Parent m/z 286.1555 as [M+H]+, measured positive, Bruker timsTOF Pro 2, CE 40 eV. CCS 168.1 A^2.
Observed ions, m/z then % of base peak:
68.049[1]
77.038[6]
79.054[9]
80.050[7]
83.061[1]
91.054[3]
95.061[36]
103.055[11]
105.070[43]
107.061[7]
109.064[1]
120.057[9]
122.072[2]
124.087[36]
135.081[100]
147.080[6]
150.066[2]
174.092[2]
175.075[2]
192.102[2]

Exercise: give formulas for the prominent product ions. 135.081 C9H11O+, 105.070 C8H9+, 95.061 C5H7N2+. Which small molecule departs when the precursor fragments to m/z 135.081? C7H9N3O. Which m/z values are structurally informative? 91.054 = benzyl/tropylium; 77.038 = phenyl. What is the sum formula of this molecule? C16H19N3O2. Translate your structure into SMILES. COc1cccc(C(C)C(=O)N2CCc3[nH]ncc3C2)c1. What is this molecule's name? 2-(3-methoxyphenyl)-1-{1H,4H,5H,6H,7H-pyrazolo[4,3-c]pyridin-5-yl}propan-1-one.
